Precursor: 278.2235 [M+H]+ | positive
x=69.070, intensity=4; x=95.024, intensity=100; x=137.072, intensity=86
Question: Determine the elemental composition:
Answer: C16H27N3O
Question: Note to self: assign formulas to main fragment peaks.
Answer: 137.072 C7H9N2O+; 95.024 C4H3N2O+; 69.070 C5H9+
Question: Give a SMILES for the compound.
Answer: CC(C)C1CN(C(=O)c2ccn(C(C)C)n2)C1C(C)C
Question: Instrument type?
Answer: Bruker timsTOF Pro 2
Question: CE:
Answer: 40 eV
Question: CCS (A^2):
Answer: 170.6
